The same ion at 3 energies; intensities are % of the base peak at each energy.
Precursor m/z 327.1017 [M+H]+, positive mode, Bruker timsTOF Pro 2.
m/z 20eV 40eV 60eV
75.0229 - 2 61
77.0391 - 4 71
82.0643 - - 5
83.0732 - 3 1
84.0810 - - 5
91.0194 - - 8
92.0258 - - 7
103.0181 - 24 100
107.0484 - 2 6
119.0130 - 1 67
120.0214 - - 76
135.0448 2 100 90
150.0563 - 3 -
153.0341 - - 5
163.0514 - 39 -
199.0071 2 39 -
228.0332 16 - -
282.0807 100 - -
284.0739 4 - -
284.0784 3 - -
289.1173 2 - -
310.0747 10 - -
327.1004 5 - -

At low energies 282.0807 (C13H16NO4S+) dominates the spectrum; 103.0181 (C7H3O+) does so at high energies.
fragments: 282.0807 C13H16NO4S+; 228.0332 C9H10NO4S+; 199.0071 C8H7O4S+; 135.0448 C8H7O2+; 120.0214 C7H4O2+; 119.0130 C7H3O2+; 103.0181 C7H3O+; 77.0391 C6H5+
formula: C14H18N2O5S
smiles: COC(=O)c1ccc(S(=O)(=O)N2CCCC(C(N)=O)C2)cc1
